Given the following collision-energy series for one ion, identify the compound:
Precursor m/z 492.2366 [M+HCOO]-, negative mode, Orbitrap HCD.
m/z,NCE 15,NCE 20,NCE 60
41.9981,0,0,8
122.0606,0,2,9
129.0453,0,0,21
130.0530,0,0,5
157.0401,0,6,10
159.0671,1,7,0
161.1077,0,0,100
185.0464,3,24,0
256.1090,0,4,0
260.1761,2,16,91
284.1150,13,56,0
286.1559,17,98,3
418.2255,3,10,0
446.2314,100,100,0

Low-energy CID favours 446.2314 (C24H28N7O2-), whereas high-energy CID favours 161.1077 (C10H13N2-).
Fragment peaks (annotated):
446.2314 C24H28N7O2-, 286.1559 C16H20N3O2-, 284.1150 C14H14N5O2-, 260.1761 C15H22N3O-, 185.0464 C9H5N4O-, 161.1077 C10H13N2-, 129.0453 C8H5N2-
Formula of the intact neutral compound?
C24H29N7O2
Best-matching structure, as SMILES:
CCCC(NC(=O)Cc1ccc(-n2cnnn2)cc1)C(=O)Nc1cccc(N2CCCC2)c1
